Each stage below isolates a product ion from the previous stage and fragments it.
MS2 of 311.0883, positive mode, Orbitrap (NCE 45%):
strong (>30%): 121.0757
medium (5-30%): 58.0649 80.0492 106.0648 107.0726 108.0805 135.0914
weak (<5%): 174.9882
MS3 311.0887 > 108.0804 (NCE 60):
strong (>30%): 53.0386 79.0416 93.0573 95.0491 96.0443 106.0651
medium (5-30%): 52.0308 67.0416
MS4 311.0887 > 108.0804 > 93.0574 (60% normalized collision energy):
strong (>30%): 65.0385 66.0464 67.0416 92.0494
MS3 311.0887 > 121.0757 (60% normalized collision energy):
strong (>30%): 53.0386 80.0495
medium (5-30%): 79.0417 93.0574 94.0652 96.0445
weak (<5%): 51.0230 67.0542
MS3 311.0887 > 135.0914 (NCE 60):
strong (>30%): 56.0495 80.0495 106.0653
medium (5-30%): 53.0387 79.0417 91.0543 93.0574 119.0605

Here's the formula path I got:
C14H19N2O2S2+ -(C7H9NO2S2)-> C7H10N+ -(CH3)-> C6H7N+
C14H19N2O2S2+ -(C7H10O2S2)-> C7H9N2+
C14H19N2O2S2+ -(C6H8O2S2)-> C8H11N2+
ADDUCT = [M+H]+
FORMULA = C14H18N2O2S2
SMILES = c1ncccc1C(C)N(C)S(=O)(=O)c1cc(C)c(C)s1
